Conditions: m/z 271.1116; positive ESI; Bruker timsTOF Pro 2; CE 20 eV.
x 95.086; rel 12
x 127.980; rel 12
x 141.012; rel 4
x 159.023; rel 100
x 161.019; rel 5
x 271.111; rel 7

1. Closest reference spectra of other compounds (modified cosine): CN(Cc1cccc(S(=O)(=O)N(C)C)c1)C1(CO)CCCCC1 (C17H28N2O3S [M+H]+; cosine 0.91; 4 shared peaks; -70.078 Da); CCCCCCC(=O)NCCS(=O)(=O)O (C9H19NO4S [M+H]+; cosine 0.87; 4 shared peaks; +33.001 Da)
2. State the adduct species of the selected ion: [M+H]+
3. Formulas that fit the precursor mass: C12H15F5O (+0.1 ppm), C12H18N2O3S (+1.9 ppm), C13H11FN6 (+5.2 ppm); 27 CHNOPSFCl formulas within 10 ppm
4. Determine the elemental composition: C12H18N2O3S
5. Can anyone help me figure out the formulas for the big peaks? 159.023 C5H7N2O2S+, 127.980 C4H2NO2S+, 95.086 C7H11+
6. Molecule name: N-[4-(hydroxymethyl)cyclohexyl]-N-methyl-2-oxo-2,3-dihydro-1,3-thiazole-4-carboxamide
7. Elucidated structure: CN(C(=O)c1csc(=O)[nH]1)C1CCC(CO)CC1
